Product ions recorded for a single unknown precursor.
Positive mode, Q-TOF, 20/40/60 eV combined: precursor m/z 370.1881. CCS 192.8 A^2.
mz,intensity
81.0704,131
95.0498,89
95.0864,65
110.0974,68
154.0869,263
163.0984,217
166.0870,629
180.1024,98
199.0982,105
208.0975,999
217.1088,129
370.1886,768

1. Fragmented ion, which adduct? [M+H]+
2. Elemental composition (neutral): C19H23N5O3
3. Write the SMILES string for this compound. Cc1nn(C)c2ncc(NC(=O)CCN3C(=O)C4CCCCC4C3=O)cc12
